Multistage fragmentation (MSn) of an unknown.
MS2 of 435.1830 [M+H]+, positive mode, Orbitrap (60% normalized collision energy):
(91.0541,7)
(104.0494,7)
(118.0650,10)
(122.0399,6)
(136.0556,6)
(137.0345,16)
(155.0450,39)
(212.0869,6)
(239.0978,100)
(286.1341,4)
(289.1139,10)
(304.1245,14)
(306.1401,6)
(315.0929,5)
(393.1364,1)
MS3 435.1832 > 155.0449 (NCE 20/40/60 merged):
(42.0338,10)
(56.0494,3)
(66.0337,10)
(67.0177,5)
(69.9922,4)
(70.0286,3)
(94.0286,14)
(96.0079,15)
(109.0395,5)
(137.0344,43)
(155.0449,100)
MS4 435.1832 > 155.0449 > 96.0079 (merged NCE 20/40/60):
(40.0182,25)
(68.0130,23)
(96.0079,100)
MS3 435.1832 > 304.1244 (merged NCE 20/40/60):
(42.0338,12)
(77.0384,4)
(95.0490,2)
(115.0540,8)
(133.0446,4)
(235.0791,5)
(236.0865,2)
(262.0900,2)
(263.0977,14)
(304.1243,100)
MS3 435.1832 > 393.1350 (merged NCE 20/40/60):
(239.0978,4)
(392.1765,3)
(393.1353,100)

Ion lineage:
C24H24FN4O3+ -(C18H17FN2)-> C6H7N2O3+ -(C2H5NO)-> C4H2NO2+
C24H24FN4O3+ -(C5H9NO3)-> C19H15FN3+
1. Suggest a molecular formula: C24H23FN4O3
2. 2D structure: CC1=C(C(=O)OC(C)C)C(c2cn(-c3ccccc3)nc2-c2ccc(F)cc2)NC(=O)N1
